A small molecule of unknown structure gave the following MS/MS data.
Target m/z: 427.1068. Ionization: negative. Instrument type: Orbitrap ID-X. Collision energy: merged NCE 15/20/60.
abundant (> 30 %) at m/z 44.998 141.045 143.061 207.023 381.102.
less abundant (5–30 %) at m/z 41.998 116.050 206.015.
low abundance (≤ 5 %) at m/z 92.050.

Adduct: [M+HCOO]-
Neutral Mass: 382.1100
Neutral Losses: CH2O2 (formic acid from the adduct) to 381.102
Diagnostic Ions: 41.998 = cyanate
Formula: C19H18N4O3S
Rdbe: 13
Groups: amide; aniline nitrogen; sulfonamide; benzene ring; pyrazole
Smiles: NC(=O)C1CCN(S(=O)(=O)c2cnn(-c3ccccc3)c2)c2ccccc21
